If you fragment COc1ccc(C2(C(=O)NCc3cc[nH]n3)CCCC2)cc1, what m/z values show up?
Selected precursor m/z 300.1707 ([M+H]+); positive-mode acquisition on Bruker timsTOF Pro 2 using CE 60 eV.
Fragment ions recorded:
ABUNDANT [30-100%] | 121.0651 [C8H9O+]
LESS ABUNDANT [5-30%] | 91.0545 [C7H7+], 134.0730 [C7H8N3+]
LOW ABUNDANCE [0-5%] | 77.0395 [C6H5+], 119.0495 [C8H7O+], 78.0467 [C6H6+]
